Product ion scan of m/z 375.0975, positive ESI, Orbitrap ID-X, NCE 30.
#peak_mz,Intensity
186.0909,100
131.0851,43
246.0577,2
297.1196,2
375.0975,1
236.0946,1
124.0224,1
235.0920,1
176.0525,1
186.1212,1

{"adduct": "[M+H]+", "formula": "C19H16F2N2O2S", "smiles": "Cc1ccc(-c2cnc(SCC(=O)Nc3cc(F)ccc3F)o2)cc1C"}
